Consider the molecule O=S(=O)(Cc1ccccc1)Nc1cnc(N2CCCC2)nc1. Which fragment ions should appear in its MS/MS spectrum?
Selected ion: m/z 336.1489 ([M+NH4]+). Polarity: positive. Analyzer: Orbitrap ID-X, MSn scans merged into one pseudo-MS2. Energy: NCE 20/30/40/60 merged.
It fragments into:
S (30-100%): m/z 65.0385	91.0540	336.1497
M (5-30%): m/z 96.0804	98.0961	188.1433
